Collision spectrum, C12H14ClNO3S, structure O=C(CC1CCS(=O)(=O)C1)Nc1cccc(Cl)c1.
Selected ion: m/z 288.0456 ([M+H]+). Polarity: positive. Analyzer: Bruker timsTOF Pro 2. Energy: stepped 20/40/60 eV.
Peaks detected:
(127.0189, 0.05) [C9H3O+];(128.0264, 0.05) [C6H7ClN+];(130.0658, 0.12) [C9H8N+];(131.0730, 0.08) [C9H9N+];(133.0322, 0.47) [C5H9O2S+];(161.0273, 1.00) [C6H9O3S+];(166.0425, 0.05) [C9H9ClN+];(194.0373, 0.24) [C10H9ClNO+]
